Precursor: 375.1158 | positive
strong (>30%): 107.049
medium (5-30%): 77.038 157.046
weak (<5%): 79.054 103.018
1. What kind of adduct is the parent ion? [M+H]+
2. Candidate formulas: C19H16F2N2O4 (+1.9 ppm), C15H20F5O3P (+4.0 ppm), C14H15ClN10O (-9.0 ppm); 137 CHNOPSFCl formulas within 10 ppm
3. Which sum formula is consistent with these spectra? C19H16F2N2O4
4. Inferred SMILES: CN(Cc1ccc(OC(F)F)cc1)C(=O)c1ccc2c(c1)C(=O)N(C)C2=O
5. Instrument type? Bruker timsTOF Pro 2
6. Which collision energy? 60 eV
7. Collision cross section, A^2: 192.0
